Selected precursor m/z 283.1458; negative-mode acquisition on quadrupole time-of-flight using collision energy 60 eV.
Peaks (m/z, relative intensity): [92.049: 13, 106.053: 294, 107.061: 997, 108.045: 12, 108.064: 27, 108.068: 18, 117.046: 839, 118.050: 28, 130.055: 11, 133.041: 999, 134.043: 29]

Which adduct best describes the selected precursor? [M-H]-
Formula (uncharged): C17H20N2O2
Groups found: amide; alcohol; aniline nitrogen; benzene ring
Report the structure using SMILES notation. c1ccc(NCc2ccccc2C)c(NC(=O)C(C)O)c1
